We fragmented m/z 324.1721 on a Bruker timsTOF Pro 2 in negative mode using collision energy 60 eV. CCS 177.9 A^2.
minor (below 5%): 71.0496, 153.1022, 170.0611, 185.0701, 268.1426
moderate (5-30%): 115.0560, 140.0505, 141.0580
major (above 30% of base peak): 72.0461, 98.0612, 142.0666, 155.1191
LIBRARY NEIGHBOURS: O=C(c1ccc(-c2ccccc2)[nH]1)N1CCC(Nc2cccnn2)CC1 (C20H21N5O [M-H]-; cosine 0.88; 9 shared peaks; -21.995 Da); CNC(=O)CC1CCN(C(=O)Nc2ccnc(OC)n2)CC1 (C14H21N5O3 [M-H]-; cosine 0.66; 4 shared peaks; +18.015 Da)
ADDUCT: [M-H]-
FORMULA: C19H23N3O2
FRAGMENTS: 142.0666 C10H8N-; 98.0612 C5H8NO-; 72.0461 C3H6NO-
RDBE: 10
SMILES: CCC(=O)NC1CCN(C(=O)c2ccc(-c3ccccc3)[nH]2)CC1
